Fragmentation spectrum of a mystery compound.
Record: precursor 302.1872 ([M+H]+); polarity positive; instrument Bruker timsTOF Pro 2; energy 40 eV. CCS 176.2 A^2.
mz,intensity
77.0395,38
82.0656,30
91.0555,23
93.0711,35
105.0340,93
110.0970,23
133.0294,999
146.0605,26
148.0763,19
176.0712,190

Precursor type [M+H]+; M(neutral) = 302.1872 - 1.0073 = 301.1799 Da.
formula_candidates=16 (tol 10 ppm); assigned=C17H23N3O2; error=+3.0 ppm; rdbe=8
Interpretation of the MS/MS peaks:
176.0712 C10H10NO2+, loss of C7H14N2
133.0294 C8H5O2+, loss of C9H19N3
105.0340 C7H5O+, loss of C10H19N3O; benzoyl
93.0711 C7H9+, loss of C10H15N3O2
82.0656 C5H8N+, loss of C12H16N2O2
77.0395 C6H5+, loss of C11H19N3O2; phenyl
These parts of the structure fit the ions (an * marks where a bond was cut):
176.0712 *C(=O)c1cccc2c1OCCNC2
93.0711 *C1CC(*)C12CCC2
82.0656 *C(N)C1(*)CCC1
Identification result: N-{3-aminospiro[3.3]heptan-1-yl}-2,3,4,5-tetrahydro-1,4-benzoxazepine-9-carboxamide (C17H23N3O2) with SMILES NC1CC(NC(=O)c2cccc3c2OCCNC3)C12CCC2.
